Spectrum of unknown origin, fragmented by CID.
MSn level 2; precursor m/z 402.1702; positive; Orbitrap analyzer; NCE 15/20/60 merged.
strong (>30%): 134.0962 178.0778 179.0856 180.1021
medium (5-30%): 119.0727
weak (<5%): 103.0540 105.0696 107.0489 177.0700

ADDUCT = [M+H]+
FORMULA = C25H23NO4
SMILES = CN(C(=O)OCC1c2ccccc2-c2ccccc21)C(Cc1ccccc1)C(=O)O
